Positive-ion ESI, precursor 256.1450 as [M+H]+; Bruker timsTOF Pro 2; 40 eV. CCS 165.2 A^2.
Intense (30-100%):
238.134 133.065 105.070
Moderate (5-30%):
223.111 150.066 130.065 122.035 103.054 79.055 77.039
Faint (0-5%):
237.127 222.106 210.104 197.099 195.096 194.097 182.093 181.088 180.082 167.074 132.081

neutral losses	H2O (water) to 238.134
formula	C15H17N3O
smiles	Cc1ccc(C)c(C(=O)Nc2cc3n(n2)CCC3)c1
